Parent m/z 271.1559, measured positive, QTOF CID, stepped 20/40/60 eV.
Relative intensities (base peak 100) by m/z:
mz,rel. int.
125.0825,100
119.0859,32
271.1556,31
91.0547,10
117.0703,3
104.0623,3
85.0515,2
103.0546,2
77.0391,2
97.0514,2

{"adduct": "[M+H]+", "neutral_mass": "270.1481", "precursor_ion": "C15H19N4O+", "fragments": "125.0825 C5H9N4+, 119.0859 C9H11+, 91.0547 C7H7+", "diagnostic_ions": "91.0547 = benzyl/tropylium, 77.0391 = phenyl", "formula": "C15H18N4O", "rdbe": "9", "groups": "amide; benzene ring", "smiles": "Cc1ccc(C)c(CC(=O)Nc2nncn2C2CC2)c1"}
